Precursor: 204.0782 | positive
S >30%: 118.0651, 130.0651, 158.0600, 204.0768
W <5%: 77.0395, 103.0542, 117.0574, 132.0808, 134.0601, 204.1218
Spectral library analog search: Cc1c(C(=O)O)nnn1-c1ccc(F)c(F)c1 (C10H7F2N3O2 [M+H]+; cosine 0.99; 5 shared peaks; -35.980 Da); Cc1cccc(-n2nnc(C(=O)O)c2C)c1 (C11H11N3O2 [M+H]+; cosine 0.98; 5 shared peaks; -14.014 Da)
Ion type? [M]+
Deduce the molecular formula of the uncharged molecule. C12H12O3
Double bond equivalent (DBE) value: 7
Structure, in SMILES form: Cc1cc2occ(CC(=O)O)c2cc1C
Instrument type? Orbitrap ID-X
Collision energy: 20% (normalized)
